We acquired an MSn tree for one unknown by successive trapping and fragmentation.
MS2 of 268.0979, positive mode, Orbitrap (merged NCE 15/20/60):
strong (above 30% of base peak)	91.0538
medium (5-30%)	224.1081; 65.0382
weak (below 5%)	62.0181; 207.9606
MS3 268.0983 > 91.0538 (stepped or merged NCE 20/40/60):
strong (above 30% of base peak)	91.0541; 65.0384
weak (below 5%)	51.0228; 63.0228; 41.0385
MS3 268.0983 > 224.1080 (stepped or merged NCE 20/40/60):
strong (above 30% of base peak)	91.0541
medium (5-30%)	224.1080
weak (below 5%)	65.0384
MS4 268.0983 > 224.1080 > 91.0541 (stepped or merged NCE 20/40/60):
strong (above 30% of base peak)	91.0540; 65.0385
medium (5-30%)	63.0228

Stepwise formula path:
C13H15FNO4+ -(C6H8FNO4)-> C7H7+
C13H15FNO4+ -(CO2)-> C12H15FNO2+ -(C5H8FNO2)-> C7H7+
Question: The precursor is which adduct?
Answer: [M+H]+
Question: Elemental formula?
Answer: C13H14FNO4
Question: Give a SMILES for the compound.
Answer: O=C(O)C1CC(F)CN1C(=O)OCc1ccccc1
